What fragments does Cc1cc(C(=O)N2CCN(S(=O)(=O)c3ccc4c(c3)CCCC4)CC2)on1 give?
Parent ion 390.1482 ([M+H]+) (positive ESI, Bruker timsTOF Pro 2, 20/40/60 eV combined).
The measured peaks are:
84.068  0.08 C4H8N2+
91.054  0.64 C7H7+
103.054  0.03 C8H7+
115.054  0.08 C9H7+
116.062  0.20 C9H8+
129.070  0.15 C10H9+
131.086  1.00 C10H11+
159.092  0.11
194.093  0.28 C9H12N3O2+
195.048  0.39 C10H11O2S+
197.045  0.02
390.150  0.54 C19H24N3O4S+
